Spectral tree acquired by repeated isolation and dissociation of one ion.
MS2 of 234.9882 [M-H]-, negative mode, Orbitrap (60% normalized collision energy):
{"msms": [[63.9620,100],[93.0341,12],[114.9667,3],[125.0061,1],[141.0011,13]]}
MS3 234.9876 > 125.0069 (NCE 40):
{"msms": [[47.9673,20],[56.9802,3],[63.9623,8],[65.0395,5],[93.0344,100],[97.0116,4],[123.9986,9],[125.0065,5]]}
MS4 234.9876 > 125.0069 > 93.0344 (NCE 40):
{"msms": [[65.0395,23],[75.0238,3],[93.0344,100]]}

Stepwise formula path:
C8H5F2O4S- -(C2F2O3)-> C6H5OS- -(S)-> C6H5O-
- Based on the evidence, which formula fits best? C8H6F2O4S
- Canonical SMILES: O=C(O)c1ccccc1S(=O)(=O)C(F)F
